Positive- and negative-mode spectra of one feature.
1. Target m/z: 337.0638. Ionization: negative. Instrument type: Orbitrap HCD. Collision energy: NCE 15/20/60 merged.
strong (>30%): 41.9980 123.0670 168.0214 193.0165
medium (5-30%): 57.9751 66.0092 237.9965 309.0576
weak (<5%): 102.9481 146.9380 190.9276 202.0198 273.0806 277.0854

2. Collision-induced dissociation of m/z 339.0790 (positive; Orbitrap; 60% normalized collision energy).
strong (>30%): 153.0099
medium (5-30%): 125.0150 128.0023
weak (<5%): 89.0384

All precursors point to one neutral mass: 338.0711 from 337.0638 as [M-H]-, 338.0717 from 339.0790 as [M+H]+.
Based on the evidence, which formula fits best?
C13H15ClN6OS
Identify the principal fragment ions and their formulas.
from the [M+H]+ precursor, 153.0099 C8H6ClO+; 128.0023 C2H2N5S+; 125.0150 C7H6Cl+
Output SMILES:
CCCn1nnc(NC(=S)NC(=O)c2ccc(C)cc2Cl)n1
